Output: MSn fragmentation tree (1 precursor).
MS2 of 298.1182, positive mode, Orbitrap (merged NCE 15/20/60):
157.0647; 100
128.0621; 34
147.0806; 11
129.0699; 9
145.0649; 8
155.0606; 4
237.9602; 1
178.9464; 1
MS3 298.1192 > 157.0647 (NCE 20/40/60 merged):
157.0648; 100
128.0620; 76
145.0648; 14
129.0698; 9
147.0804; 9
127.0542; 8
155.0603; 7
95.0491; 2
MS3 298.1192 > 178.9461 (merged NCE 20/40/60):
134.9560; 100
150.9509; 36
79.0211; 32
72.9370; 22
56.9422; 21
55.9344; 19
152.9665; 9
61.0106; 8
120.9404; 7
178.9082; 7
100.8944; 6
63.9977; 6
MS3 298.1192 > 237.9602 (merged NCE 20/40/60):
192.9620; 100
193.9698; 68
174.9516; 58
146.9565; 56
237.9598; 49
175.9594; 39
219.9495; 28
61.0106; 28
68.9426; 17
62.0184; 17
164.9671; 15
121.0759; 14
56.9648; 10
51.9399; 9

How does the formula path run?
C16H16N3O3+ -(C5H7N3O2)-> C11H9O+
- What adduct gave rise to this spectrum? [M+H]+
- From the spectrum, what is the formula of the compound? C16H15N3O3
- Structure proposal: COC(=O)c1[nH]ncc1NC(=O)c1ccc2c(c1)CCC=C2
